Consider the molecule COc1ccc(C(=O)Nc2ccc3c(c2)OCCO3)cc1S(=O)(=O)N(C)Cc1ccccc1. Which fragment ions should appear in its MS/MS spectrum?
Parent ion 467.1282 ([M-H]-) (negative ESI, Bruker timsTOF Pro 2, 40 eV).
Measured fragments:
strong (>30%): 184.044 [C8H10NO2S-] 254.082 [C15H12NO3-] 439.097 [C22H19N2O6S-]
medium (5-30%): 226.052 [C13H8NO3-] 228.066 [C13H10NO3-] 241.038 254.047 [C14H8NO4-] 258.077 [C14H12NO4-] 268.062 [C15H10NO4-] 269.069 282.078 [C16H12NO4-] 284.094 [C16H14NO4-] 411.103 [C21H19N2O5S-] 437.118 [C23H21N2O5S-] 467.131 [C24H23N2O6S-]
weak (<5%): 451.096 [C23H19N2O6S-]
Ion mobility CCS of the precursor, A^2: 219.9
